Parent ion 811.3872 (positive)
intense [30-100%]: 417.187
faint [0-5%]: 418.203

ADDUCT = [2M+Na]+
FORMULA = C20H25F3N4O
INSTRUMENT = Bruker timsTOF Pro 2
COLLISION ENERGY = 40 eV
CCS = 285.6
